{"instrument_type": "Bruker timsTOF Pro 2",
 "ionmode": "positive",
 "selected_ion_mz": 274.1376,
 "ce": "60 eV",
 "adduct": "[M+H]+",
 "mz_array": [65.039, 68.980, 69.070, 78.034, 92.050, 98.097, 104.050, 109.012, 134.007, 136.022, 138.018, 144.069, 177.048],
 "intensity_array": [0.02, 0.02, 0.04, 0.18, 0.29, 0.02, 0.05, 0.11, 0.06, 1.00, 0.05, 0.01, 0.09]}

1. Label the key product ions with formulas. 177.048 C9H9N2S+, 136.022 C7H6NS+, 134.007 C7H4NS+, 78.034 C5H4N+, 69.070 C5H9+
2. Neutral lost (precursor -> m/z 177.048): C6H11N
3. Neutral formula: C15H19N3S
4. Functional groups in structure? secondary amine, pyridine, thiazole
5. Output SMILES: c1ccc(-c2csc(CCNC3CCCC3)n2)nc1
